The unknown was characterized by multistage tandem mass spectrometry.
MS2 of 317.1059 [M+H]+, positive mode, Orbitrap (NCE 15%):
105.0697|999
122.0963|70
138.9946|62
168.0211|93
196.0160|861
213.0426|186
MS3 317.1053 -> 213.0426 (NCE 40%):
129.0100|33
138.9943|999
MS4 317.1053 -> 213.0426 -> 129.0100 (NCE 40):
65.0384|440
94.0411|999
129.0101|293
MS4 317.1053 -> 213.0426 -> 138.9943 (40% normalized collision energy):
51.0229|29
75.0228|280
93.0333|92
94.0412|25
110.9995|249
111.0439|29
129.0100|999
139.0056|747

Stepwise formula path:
C17H18ClN2O2+ -(C8H8)-> C9H10ClN2O2+ -(C2H6N2O)-> C7H4ClO+
{"formula": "C17H17ClN2O2", "smiles": "CC(NC(=O)CNC(=O)c1cccc(Cl)c1)c1ccccc1"}
